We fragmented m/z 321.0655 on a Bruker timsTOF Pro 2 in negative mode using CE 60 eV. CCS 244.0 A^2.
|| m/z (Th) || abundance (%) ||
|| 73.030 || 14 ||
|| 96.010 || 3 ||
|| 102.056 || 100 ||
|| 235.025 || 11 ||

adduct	[M-H]-
neutral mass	322.0720
formula	C15H15ClN2O4
smiles	CC(CNC(=O)Cc1coc(-c2ccc(Cl)cc2)n1)C(=O)O
